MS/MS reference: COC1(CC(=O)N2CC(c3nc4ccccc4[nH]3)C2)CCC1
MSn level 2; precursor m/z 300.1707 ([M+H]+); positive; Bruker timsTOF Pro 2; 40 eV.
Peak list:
131.0609:19 145.0766:100 157.0770:20 172.0874:5 200.0823:14
